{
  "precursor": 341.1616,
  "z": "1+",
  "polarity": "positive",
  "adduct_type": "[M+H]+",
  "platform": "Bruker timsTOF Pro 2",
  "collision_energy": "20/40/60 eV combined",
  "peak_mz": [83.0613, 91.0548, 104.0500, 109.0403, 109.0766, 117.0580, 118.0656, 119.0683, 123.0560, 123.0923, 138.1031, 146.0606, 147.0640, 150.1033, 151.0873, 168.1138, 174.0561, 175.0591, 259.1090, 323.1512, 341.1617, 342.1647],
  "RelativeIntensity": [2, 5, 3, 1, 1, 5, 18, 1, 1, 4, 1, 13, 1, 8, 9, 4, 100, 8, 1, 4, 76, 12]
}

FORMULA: C18H20N4O3
SMILES: Cn1ccnc1C1OCCC1NC(=O)c1ccc2c(c1)CCC(=O)N2
